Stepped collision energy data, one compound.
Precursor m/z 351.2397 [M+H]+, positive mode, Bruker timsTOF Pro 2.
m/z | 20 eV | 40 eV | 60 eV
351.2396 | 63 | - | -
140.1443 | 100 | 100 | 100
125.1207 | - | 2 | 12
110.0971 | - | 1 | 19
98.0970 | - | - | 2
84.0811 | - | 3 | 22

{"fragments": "140.1443 C9H18N+; 125.1207 C8H15N+; 110.0971 C7H12N+; 84.0811 C5H10N+", "formula": "C18H30N4O3", "smiles": "COC1CC(c2nnc(C)o2)N(C(=O)C(C(C)C)N2CCCCC2)C1"}
